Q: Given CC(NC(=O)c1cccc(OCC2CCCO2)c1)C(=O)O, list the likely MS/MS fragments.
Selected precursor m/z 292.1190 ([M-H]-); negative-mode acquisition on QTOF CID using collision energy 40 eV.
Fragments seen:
over 30% at m/z 92.027 177.092.
5 to 30% at m/z 164.071 162.056 106.042.
up to 5% at m/z 121.029 248.129 136.077.
CCS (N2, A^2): 175.3
